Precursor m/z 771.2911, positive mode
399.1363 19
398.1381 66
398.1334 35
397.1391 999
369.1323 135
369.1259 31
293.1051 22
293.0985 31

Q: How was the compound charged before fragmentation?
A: [2M+Na]+
Q: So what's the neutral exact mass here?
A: 374.1491
Q: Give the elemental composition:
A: C20H18N6O2
Q: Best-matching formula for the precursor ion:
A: C40H36N12NaO4+
Q: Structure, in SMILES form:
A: O=C(Cn1nnc2ccccc2c1=O)NCc1ccccc1Cn1cccn1
Q: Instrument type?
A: Bruker timsTOF Pro 2
Q: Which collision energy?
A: 40 eV
Q: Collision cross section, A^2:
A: 261.6
